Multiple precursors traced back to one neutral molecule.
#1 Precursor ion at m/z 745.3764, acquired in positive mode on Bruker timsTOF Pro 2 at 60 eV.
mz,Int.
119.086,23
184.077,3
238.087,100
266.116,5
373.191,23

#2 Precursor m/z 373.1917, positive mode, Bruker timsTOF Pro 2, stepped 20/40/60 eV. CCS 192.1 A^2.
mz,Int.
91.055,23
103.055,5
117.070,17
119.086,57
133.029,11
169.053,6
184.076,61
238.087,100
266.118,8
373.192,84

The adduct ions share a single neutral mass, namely 372.1846 from 745.3764 as [2M+H]+; 372.1844 from 373.1917 as [M+H]+.
{"formula": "C24H24N2O2", "fragments": "from the [2M+H]+ precursor, 373.191 C24H25N2O2+; 266.116 C17H16NO2+; 238.087 C15H12NO2+; 119.086 C9H11+", "smiles": "Cc1ccccc1CCNC(=O)c1cccc(C(=O)N(C)c2ccccc2)c1"}
